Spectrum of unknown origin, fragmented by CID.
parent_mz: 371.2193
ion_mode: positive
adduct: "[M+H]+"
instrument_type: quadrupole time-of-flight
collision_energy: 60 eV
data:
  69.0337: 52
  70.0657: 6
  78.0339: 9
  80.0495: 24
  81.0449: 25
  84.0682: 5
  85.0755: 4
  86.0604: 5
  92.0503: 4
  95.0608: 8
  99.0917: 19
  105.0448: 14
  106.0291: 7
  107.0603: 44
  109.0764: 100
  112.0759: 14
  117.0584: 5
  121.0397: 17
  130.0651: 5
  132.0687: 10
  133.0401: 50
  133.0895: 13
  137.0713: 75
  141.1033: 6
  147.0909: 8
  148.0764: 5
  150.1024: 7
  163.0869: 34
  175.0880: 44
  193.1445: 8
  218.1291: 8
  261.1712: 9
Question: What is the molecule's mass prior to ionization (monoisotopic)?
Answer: 370.2117
Question: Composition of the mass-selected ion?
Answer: C19H27N6O2+
Question: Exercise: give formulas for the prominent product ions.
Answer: 175.0880 C10H11N2O+, 163.0869 C9H11N2O+, 137.0713 C7H9N2O+, 133.0401 C7H5N2O+, 109.0764 C6H9N2+, 107.0603 C6H7N2+, 81.0449 C4H5N2+, 69.0337 C4H5O+
Question: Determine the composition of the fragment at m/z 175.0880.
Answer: C10H11N2O+
Question: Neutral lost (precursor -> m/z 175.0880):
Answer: C9H16N4O
Question: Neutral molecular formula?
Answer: C19H26N6O2
Question: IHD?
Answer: 10
Question: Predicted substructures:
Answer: amide; tertiary amine; pyridine; piperazine; pyrazole
Question: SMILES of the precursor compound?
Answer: CC(=O)N1CCN(Cc2cccc(NC(=O)CCCn3cccn3)n2)CC1
